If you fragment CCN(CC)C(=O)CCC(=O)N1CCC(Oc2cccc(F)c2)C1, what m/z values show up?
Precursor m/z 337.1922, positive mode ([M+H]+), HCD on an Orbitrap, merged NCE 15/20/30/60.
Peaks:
strong (>30%): 156.102 [C8H14NO2+] 264.103 [C14H15FNO3+]
medium (5-30%): 128.107 [C7H14NO+] 137.040 [C8H6FO+] 100.076 [C5H10NO+] 109.045 [C7H6F+] 128.071 [C6H10NO2+] 72.044 [C3H6NO+] 84.044 [C4H6NO+] 100.039 [C4H6NO2+] 112.039 [C5H6NO2+]
weak (<5%): 337.193 [C18H26FN2O3+] 70.065 [C4H8N+] 125.040 [C7H6FO+] 153.079 [C8H11NO2+]
